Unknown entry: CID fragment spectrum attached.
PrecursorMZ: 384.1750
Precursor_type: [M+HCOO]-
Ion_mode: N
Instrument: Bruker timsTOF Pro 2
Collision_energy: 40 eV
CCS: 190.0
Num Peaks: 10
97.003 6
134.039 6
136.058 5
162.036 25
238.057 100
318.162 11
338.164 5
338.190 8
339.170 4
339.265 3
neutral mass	339.1758
precursor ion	C18H24F2N3O4-
fragments	318.162 C17H21FN3O2-, 238.057 C11H8F2N2O2-, 162.036 C9H5FNO-
formula	C17H23F2N3O2
rdbe	7
groups	lactam, urea, benzene ring
smiles	CCCN1CCCN(C(=O)NCc2ccc(C(F)F)cc2)CC1=O
